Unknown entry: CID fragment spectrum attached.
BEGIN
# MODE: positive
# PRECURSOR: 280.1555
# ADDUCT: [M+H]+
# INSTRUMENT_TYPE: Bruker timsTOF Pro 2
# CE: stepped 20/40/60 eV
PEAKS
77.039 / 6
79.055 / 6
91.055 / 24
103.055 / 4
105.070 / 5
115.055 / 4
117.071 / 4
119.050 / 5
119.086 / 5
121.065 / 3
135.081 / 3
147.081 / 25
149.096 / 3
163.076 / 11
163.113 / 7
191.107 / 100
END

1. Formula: C15H21NO4
2. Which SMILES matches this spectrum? CN(CC(=O)O)Cc1cc2c(cc1OCC)CC(C)O2
